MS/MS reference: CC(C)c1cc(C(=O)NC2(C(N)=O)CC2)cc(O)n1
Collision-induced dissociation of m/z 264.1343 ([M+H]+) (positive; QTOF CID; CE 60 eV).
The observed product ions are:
77.039 (31), 79.055 (9), 91.055 (34), 93.058 (11, C6H7N+), 94.066 (13, C6H8N+), 104.050 (28, C7H6N+), 118.065 (14, C8H8N+), 119.073 (17, C8H9N+), 122.061 (29, C7H8NO+), 137.084 (100, C8H11NO+), 175.051 (16, C9H7N2O2+), 203.082 (9, C11H11N2O2+)
